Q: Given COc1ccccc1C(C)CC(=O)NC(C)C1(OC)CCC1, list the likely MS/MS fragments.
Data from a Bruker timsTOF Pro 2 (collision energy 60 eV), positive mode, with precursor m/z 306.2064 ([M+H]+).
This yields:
70.0652 / 18
77.0386 / 33
79.0542 / 44
81.0699 / 14
91.0542 / 8
98.0967 / 12
103.0545 / 34
105.0702 / 100
120.0575 / 13
135.0808 / 45
CCS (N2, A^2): 170.0
